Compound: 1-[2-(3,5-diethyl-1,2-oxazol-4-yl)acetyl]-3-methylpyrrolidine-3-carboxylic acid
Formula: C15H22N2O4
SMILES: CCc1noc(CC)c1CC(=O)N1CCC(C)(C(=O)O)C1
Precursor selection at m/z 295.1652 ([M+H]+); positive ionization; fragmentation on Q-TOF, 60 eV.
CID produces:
strong (>30%): 82.0662 84.0819
medium (5-30%): 77.0396 79.0560 80.0506 81.0579 91.0556 92.0501 94.0656 110.0611 110.0968 138.0924
CCS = 170.6
